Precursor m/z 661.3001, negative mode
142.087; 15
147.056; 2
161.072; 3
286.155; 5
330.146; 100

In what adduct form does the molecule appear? [2M-H]-
What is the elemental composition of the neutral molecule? C17H21N3O4
What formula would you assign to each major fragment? 330.146 C17H20N3O4-, 286.155 C16H20N3O2-, 142.087 C7H12NO2-
Which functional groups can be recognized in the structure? carboxylic acid; amide; benzene ring; imidazole
What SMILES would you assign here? Cn1c(=O)n(CC(=O)NC2(C(=O)O)CCCCC2)c2ccccc21
Instrument: Bruker timsTOF Pro 2
Energy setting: 20/40/60 eV combined
Collision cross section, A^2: 246.8
